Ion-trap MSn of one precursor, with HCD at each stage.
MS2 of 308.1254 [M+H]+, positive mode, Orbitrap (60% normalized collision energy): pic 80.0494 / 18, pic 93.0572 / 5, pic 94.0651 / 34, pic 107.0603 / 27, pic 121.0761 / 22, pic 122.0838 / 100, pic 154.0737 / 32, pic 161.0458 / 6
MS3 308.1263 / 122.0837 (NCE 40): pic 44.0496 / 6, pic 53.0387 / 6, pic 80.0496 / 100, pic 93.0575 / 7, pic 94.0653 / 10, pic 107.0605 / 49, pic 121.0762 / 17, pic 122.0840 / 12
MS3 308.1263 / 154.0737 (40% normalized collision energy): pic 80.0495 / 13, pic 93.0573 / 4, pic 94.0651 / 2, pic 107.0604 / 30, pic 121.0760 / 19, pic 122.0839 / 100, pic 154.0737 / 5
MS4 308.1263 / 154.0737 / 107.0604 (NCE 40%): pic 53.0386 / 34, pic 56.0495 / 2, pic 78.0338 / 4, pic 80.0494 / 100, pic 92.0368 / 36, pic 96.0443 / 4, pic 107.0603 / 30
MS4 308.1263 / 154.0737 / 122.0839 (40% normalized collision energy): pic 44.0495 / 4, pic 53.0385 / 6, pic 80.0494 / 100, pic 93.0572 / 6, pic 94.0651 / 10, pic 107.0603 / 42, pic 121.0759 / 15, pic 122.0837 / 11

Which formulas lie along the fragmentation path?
C15H14N7O+, minus C8H4N5O gives C7H10N2+
Q: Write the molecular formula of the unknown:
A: C15H13N7O
Q: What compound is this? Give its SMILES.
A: CN(C)c1cc(-c2nc(-c3cnc4cnccn34)no2)ccn1
